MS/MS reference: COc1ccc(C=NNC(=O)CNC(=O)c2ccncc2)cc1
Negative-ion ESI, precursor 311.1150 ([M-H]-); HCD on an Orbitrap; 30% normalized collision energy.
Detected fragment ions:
178.0627 | 100 C8H8N3O2-
177.0548 | 70
161.0361 | 84 C8H5N2O2-
160.0520 | 8 C8H6N3O-
135.0568 | 13 C7H7N2O-
134.0490 | 22 C7H6N2O-
99.0203 | 25 C3H3N2O2-
41.9985 | 26 CNO-
